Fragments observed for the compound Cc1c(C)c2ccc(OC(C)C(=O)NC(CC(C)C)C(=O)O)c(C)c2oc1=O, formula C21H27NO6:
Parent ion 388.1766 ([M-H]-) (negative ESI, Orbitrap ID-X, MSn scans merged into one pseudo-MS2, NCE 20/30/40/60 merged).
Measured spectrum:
msms = [
    (55.0187,7,"C3H3O-"),
    (105.0343,2),
    (117.0706,8),
    (133.0655,10),
    (135.0447,4),
    (144.0575,5,"C10H8O-"),
    (146.0368,5),
    (157.0653,2,"C11H9O-"),
    (159.0445,6,"C10H7O2-"),
    (159.0808,35,"C11H11O-"),
    (160.0523,6,"C10H8O2-"),
    (161.0602,25,"C10H9O2-"),
    (175.0758,4,"C11H11O2-"),
    (188.0472,2,"C11H8O3-"),
    (203.0705,100,"C12H11O3-")
]
